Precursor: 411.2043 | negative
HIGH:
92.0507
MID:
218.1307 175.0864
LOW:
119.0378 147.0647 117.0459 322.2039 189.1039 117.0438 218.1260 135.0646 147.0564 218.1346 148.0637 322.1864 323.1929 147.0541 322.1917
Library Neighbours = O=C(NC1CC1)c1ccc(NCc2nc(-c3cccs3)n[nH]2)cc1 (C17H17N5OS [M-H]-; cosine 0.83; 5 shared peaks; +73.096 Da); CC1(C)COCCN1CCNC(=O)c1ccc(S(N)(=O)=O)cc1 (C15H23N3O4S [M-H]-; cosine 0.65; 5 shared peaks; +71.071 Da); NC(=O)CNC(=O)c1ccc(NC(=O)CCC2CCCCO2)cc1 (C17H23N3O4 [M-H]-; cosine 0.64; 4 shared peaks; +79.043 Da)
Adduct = [M+HCOO]-
Formula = C21H26N4O2
Fragments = 218.1307 C12H16N3O-, 175.0864 C10H11N2O-, 117.0459 C7H5N2-, 92.0507 C6H6N-
Smiles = NC(=O)Nc1ccc(C(=O)NCC2CCN(CCc3ccccc3)C2)cc1
Name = 4-(carbamoylamino)-N-{[1-(2-phenylethyl)pyrrolidin-3-yl]methyl}benzamide
Instrument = Bruker timsTOF Pro 2
Collision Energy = 60 eV
Ccs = 205.2
